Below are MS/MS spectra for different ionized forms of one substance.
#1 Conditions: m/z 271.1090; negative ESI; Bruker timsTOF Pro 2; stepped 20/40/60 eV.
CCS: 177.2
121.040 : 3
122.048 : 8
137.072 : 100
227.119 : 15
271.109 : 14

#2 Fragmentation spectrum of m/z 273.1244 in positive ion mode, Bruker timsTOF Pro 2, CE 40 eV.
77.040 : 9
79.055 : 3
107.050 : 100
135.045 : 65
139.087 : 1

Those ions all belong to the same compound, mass 272.1163 from 271.1090 as [M-H]-; 272.1171 from 273.1244 as [M+H]+.
Formula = C15H16N2O3
Fragments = from the [M-H]- precursor, 227.119 C14H15N2O-; 137.072 C7H9N2O-; 122.048 C6H6N2O-; 121.040 C6H5N2O-
Smiles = CC(C)c1cc(=O)n(Cc2ccc(C(=O)O)cc2)cn1
